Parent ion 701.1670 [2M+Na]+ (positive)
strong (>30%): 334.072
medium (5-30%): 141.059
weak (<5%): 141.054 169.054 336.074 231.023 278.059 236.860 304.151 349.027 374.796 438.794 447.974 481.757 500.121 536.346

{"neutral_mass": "339.0887", "formula": "C17H14ClN5O", "precursor_ion": "C34H28Cl2N10NaO2+", "rdbe": "13", "smiles": "O=C(Cn1nnc(-c2ccccc2Cl)n1)N1CCc2ccccc21", "instrument": "Bruker timsTOF Pro 2", "collision_energy": "60 eV", "ccs": "292.3"}
